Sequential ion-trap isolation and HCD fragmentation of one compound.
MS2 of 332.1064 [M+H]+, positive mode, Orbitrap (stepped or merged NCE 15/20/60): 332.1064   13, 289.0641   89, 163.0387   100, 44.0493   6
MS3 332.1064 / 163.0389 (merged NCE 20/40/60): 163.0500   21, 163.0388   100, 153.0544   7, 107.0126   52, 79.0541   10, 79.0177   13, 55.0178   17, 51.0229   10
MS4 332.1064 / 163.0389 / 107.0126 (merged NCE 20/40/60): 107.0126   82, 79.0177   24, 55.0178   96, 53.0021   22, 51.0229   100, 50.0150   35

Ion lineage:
C16H18N3O3S+, minus C7H11N3S gives C9H7O3+, minus C3H4O gives C6H3O2+
{"formula": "C16H17N3O3S", "smiles": "C1c2sc(NC(=O)c3ccc4c(c3)OCCO4)nc2CCN1C"}
